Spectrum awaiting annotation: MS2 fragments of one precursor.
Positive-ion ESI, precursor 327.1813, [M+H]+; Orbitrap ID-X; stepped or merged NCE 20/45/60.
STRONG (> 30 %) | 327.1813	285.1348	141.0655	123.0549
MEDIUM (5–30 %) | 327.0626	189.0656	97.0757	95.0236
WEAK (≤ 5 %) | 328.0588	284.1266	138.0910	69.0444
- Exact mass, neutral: 326.1743
- Assign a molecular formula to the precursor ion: C18H23N4O2+
- What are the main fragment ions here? 285.1348 C15H17N4O2+; 123.0549 C6H7N2O+; 95.0236 C4H3N2O+
- Give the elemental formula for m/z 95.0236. C4H3N2O+
- Elemental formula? C18H22N4O2
- Double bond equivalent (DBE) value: 10
- Present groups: amide; lactam; benzene ring; pyrazole
- What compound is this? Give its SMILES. CCCN1C(=O)CCc2cc(NC(=O)c3ccn(CC)n3)ccc21
- Name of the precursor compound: 1-ETHYL-N-(2-OXO-1-PROPYL-1,2,3,4-TETRAHYDROQUINOLIN-6-YL)-1H-PYRAZOLE-3-CARBOXAMIDE
